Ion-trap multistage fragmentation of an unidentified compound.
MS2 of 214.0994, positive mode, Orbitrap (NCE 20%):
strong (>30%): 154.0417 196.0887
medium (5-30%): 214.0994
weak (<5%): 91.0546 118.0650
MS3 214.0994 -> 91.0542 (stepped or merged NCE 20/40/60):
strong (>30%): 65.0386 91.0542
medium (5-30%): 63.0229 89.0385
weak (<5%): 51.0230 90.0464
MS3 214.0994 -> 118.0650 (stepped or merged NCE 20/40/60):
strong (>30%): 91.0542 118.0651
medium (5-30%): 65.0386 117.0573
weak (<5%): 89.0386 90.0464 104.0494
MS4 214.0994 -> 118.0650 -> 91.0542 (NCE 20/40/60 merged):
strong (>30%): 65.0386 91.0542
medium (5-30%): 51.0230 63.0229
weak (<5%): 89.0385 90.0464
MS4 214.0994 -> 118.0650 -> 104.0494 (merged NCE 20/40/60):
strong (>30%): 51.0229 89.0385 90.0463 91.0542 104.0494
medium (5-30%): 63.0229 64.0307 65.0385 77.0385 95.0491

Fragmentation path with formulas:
C11H17ClNO+ -(C4H10ClNO)-> C7H7+
C11H17ClNO+ -(C3H9ClO)-> C8H8N+ -(CHN)-> C7H7+
C11H17ClNO+ -(C3H9ClO)-> C8H8N+ -(CH2)-> C7H6N+
{"adduct": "[M+H]+", "formula": "C11H16ClNO", "class": "Benzene and substituted derivatives / Halobenzenes", "name": "Clorprenaline", "smiles": "CC(C)NCC(O)c1ccccc1Cl"}
